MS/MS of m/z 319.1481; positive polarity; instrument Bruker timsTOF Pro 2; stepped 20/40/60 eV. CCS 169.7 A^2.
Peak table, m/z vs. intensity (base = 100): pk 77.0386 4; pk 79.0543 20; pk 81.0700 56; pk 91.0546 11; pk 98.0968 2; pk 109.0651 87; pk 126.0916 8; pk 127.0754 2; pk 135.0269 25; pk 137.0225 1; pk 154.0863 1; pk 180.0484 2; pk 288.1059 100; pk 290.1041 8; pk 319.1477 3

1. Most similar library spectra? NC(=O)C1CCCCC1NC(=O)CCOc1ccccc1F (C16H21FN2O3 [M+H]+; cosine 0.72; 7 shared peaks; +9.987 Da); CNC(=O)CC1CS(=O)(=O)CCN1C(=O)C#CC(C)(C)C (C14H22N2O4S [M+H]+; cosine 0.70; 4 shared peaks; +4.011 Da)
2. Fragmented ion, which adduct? [M+H]+
3. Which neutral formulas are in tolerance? C9H24ClFN6OS (+1.1 ppm), C17H22N2O2S (+2.0 ppm), C16H24ClFO3 (+3.2 ppm); 45 CHNOPSFCl formulas within 10 ppm
4. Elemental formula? C17H22N2O2S
5. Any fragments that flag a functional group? 91.0546 = benzyl/tropylium, 77.0386 = phenyl
6. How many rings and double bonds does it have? 8
7. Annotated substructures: amide; thioether; benzene ring
8. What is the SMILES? CNC(=O)C1CCCCC1NC(=O)C1CSc2ccccc21
9. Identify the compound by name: N-[2-(methylcarbamoyl)cyclohexyl]-2,3-dihydro-1-benzothiophene-3-carboxamide
